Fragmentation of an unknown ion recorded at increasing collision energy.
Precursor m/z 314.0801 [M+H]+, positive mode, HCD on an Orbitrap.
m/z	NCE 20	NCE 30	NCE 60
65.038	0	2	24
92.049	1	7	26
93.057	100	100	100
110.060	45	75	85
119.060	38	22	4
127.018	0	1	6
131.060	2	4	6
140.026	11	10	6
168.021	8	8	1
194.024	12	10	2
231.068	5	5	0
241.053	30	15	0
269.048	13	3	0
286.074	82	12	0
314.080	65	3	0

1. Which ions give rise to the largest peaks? 119.060 C7H7N2+, 93.057 C6H7N+, 92.049 C6H6N+
2. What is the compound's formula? C15H12ClN5O
3. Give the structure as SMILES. C(NC(=O)c1cn(-c2cccc(Cl)c2)nn1)c1ccccn1
